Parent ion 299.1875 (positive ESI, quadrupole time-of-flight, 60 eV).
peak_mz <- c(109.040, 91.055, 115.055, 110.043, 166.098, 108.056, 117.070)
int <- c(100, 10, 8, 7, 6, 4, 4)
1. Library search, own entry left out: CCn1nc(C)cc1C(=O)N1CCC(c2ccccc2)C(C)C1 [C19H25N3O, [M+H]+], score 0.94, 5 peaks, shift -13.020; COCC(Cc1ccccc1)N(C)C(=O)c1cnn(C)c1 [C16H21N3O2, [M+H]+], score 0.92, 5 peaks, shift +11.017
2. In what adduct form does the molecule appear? [M+H]+
3. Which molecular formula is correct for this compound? C17H22N4O
4. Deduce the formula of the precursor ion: C17H23N4O+
5. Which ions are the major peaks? 166.098 C8H12N3O+; 117.070 C9H9+; 115.055 C9H7+; 109.040 C5H5N2O+; 108.056 C5H6N3+; 91.055 C7H7+
6. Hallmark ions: 91.055 = benzyl/tropylium
7. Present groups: amide, tertiary amine, benzene ring, piperazine, pyrazole
8. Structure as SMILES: Cc1cc(C(=O)N2CCN(C)C(Cc3ccccc3)C2)n[nH]1
9. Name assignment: 2-benzyl-1-methyl-4-(3-methyl-1H-pyrazole-5-carbonyl)piperazine
